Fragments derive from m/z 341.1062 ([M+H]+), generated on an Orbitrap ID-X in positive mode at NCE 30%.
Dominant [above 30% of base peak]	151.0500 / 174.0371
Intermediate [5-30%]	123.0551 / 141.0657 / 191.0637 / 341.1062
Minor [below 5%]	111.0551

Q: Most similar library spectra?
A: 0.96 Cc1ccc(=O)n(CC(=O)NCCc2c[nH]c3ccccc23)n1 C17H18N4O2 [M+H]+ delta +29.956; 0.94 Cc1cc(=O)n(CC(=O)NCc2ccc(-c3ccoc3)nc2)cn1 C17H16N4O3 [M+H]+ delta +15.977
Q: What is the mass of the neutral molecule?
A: 340.0994
Q: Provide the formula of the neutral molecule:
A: C17H16N4O2S
Q: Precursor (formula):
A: C17H17N4O2S+
Q: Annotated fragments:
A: 191.0637 C10H11N2S+, 174.0371 C10H8NS+, 151.0500 C7H7N2O2+, 123.0551 C6H7N2O+
Q: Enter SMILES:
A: Cc1cc(=O)n(CC(=O)NCc2cccnc2-c2cccs2)cn1
